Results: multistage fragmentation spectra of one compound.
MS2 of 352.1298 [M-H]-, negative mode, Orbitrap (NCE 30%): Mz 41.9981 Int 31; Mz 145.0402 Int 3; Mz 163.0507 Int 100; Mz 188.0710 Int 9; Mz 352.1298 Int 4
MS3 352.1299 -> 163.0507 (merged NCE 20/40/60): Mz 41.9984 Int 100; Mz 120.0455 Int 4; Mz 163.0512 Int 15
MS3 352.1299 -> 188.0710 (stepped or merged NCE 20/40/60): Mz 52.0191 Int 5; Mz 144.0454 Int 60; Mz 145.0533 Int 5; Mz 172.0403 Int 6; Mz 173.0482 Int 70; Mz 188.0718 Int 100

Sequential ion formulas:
C19H18N3O4- -(C11H11NO2)-> C8H7N2O2-
C19H18N3O4- -(C8H8N2O2)-> C11H10NO2-
1. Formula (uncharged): C19H19N3O4
2. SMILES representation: COc1cccc(N2CC(NC(=O)c3cccc(C(N)=O)c3)CC2=O)c1
